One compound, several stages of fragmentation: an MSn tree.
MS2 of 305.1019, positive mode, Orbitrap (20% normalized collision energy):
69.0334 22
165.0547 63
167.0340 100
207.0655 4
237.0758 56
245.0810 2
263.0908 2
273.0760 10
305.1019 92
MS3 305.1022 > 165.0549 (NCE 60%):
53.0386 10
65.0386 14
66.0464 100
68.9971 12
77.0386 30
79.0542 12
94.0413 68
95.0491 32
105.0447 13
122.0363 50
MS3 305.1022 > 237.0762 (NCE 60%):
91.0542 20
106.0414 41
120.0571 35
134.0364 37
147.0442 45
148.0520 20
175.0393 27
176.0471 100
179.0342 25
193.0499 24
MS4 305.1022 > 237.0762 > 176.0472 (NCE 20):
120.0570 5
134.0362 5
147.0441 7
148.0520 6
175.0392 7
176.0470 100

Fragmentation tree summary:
C16H17O6+ -(C7H8O3)-> C9H9O3+
C16H17O6+ -(C4H4O)-> C12H13O5+ -(C2H5O2)-> C10H8O3+
Q: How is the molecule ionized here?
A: [M+H]+
Q: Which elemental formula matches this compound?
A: C16H16O6
Q: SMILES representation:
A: COC1=CC(=O)CC(C)C12Oc1cc(OC)cc(O)c1C2=O
